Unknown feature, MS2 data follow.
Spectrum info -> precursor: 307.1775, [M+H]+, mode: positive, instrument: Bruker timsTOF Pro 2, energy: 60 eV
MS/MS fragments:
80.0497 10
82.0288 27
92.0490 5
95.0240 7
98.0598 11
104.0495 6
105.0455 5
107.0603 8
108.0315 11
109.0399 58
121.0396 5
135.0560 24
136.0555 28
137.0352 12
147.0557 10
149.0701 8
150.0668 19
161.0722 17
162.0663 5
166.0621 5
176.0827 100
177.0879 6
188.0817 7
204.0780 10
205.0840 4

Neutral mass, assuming [M+H]+: 307.1775 - 1.0073 = 306.1702 Da.
Mass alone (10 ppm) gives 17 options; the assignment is C15H22N4O3, error +3.4 ppm, RDBE 7.
Can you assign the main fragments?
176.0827 C9H10N3O+, loss of C6H13NO2
161.0722 C9H9N2O+, loss of C6H14N2O2
150.0668 C7H8N3O+, loss of C8H15NO2
109.0399 C5H5N2O+, loss of C10H18N2O2
82.0288 C4H4NO+, loss of C11H19N3O2
Verdict: COc1cc(C(=O)NCC2CC(=O)N(C(C)(C)C)C2)ncn1 (formula C15H22N4O3).
